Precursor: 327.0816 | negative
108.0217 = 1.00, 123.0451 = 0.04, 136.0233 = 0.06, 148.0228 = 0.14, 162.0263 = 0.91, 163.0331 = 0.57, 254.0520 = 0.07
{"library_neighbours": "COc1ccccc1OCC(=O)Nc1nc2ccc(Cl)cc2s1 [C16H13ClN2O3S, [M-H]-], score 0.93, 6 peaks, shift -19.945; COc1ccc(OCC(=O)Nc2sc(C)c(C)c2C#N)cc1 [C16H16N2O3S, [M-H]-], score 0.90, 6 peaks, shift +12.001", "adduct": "[M-H]-", "formula": "C17H16N2O3S", "precursor_ion": "C17H15N2O3S-", "fragments": "254.0520 C14H10N2OS-; 163.0331 C8H7N2S-; 162.0263 C8H6N2S-; 148.0228 C8H6NS-; 108.0217 C6H4O2-", "smiles": "COc1ccc(OCC(=O)Nc2nc3ccc(C)cc3s2)cc1", "instrument": "Bruker timsTOF Pro 2", "collision_energy": "40 eV", "ccs": "184.8"}
